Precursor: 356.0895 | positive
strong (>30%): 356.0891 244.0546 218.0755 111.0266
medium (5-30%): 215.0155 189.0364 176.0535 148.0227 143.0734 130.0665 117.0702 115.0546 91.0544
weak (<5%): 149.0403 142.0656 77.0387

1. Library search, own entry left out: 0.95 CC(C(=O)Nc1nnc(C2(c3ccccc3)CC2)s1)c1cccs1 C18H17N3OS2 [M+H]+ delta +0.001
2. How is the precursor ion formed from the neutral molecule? [M+H]+
3. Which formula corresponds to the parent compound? C18H17N3OS2
4. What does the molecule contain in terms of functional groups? amide; benzene ring; thiophene
5. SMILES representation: CC(C(=O)Nc1nnc(C2(c3ccccc3)CC2)s1)c1ccsc1
6. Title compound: N-[5-(1-phenylcyclopropyl)-1,3,4-thiadiazol-2-yl]-2-(thiophen-3-yl)propanamide
7. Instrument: Bruker timsTOF Pro 2
8. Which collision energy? stepped 20/40/60 eV
9. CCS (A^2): 186.0
